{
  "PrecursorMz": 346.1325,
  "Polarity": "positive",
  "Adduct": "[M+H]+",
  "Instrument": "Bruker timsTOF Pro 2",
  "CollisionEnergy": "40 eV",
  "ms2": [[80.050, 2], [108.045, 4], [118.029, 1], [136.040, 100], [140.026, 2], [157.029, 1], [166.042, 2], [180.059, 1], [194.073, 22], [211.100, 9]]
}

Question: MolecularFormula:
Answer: C18H20ClN3O2
Question: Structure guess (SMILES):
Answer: Cc1cc(=O)[nH]cc1C(=O)NCC1CCN(c2ccc(Cl)cc2)C1
